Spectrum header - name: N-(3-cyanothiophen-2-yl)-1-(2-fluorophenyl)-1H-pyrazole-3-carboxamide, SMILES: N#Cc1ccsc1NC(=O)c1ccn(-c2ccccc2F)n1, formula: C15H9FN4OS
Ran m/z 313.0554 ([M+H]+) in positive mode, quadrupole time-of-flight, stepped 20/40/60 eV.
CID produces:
abundant (> 30 %): 189.047. less abundant (5–30 %): 107.030; 134.041; 160.044 [C9H5FN2+]; 295.046 [C15H8FN4S+]; 313.056 [C15H10FN4OS+]. low abundance (≤ 5 %): 95.030 [C6H4F+]; 114.035; 126.002 [C5H4NOS+]; 141.046; 188.063 [C10H7FN3+].
CCS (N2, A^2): 171.7
